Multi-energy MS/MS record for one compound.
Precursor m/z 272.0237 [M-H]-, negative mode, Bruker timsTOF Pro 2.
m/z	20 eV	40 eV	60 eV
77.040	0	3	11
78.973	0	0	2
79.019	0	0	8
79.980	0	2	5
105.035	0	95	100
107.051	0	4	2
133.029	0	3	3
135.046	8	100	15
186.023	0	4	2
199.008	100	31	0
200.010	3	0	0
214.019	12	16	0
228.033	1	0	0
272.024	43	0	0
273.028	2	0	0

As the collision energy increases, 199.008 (C8H7O4S-) gives way to 105.035 (C7H5O-) as the dominant ion.
{"formula": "C10H11NO6S", "smiles": "O=S(=O)(NCC(=O)O)c1cc2c(cc1C)OCO2"}
